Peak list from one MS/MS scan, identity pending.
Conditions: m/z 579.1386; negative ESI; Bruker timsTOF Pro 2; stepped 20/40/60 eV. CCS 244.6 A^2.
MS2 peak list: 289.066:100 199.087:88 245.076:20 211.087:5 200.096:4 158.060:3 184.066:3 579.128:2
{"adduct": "[2M-H]-", "neutral_mass": "290.0725", "precursor_ion": "C28H27N4O6S2-", "formula": "C14H14N2O3S", "smiles": "O=C(NC1(C(=O)O)CCSC1)c1ccc2cc[nH]c2c1", "name": "3-(1H-indole-6-amido)thiolane-3-carboxylic acid"}
